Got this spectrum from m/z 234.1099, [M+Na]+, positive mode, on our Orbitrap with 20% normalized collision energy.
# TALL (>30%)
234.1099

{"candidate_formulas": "C9H19F2NS (+0.2 ppm), C11H17NO3 (-0.8 ppm), C6H18ClN5O (+3.3 ppm); 4 CHNOPSFCl formulas within 5 ppm", "formula": "C11H17NO3"}
